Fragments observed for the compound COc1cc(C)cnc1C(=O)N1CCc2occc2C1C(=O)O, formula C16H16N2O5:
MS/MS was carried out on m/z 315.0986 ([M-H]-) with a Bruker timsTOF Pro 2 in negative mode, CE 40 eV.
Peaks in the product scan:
120.0416(18.8%) 120.0467(10.6%)[C7H6NO-] 173.0487(20.9%)[C10H7NO2-] 197.0708(14.1%) 211.0905(44.1%)[C13H11N2O-] 239.0834(100.0%)[C14H11N2O2-]
CCS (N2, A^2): 242.9
